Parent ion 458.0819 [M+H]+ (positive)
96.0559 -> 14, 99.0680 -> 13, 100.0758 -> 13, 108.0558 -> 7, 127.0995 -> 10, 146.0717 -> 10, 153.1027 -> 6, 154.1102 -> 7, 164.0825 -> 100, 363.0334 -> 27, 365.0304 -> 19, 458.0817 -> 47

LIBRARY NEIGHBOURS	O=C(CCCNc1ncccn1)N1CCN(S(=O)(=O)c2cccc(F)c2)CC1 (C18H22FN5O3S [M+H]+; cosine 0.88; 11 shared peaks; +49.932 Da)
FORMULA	C18H21Cl2N5O3S
PRECURSOR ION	C18H22Cl2N5O3S+
FRAGMENTS	363.0334 C14H17Cl2N2O3S+; 164.0825 C8H10N3O+; 146.0717 C8H8N3+; 100.0758 C5H10NO+; 96.0559 C4H6N3+
GROUPS	amide, sulfonamide, benzene ring, piperazine, pyrimidine, aryl chloride
SMILES	N1(C(=O)CCCNc2ncccn2)CCN(S(=O)(=O)c2c(Cl)cccc2Cl)CC1
INSTRUMENT	Bruker timsTOF Pro 2
COLLISION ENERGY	20/40/60 eV combined
CCS	192.5
